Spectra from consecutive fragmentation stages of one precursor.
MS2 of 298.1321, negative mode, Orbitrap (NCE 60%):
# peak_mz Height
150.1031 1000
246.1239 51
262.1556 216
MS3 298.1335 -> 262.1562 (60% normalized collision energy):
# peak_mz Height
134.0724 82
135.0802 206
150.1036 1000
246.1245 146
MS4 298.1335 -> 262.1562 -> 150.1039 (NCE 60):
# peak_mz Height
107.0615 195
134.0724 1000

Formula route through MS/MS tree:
C14H21ClN3O2- -(ClH)-> C14H20N3O2- -(C6H8O2)-> C8H12N3-
Adduct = [M+Cl]-
Formula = C14H21N3O2
Smiles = N(C(=O)C1CCOCC1)c1cnc(C(C)(C)C)nc1
